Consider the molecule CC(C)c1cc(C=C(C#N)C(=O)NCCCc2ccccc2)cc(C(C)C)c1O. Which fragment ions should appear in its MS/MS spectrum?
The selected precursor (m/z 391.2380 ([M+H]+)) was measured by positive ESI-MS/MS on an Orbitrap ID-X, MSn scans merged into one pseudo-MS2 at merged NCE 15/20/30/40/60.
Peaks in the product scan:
HIGH: 91.0543 [C7H7+]	136.1121 [C9H14N+]	172.0395	199.0631	214.0866 [C13H12NO2+]	256.1337 [C16H18NO2+]	391.2388 [C25H31N2O2+]
